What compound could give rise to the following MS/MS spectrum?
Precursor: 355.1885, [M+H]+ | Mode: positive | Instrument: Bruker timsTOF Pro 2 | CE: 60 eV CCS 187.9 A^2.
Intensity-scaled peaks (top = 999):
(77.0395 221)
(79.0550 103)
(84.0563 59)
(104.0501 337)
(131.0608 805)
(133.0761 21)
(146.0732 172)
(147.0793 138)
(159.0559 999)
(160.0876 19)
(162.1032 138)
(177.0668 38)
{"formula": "C18H22N6O2", "smiles": "Cc1ccn2cc(C(=O)NCC3CC(c4nncn4C)CC3O)nc2c1"}
